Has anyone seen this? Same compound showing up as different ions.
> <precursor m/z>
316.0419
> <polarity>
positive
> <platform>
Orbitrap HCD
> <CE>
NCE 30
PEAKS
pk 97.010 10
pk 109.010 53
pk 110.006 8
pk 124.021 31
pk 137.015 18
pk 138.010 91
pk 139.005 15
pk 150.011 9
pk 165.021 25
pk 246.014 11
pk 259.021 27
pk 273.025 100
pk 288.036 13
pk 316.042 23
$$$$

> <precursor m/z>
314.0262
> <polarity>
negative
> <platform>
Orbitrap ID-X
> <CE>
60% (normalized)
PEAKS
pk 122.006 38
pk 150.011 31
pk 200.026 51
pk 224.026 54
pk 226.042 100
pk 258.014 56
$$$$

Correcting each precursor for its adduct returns 315.0346 from 316.0419 as [M+H]+, 315.0335 from 314.0262 as [M-H]-.
Proposed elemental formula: C14H10ClN5S. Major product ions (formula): from the [M-H]- precursor, 122.006 C6H4NS-. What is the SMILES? Clc1ccc(C2C=C(c3cccs3)Nc3nnnn32)cc1.
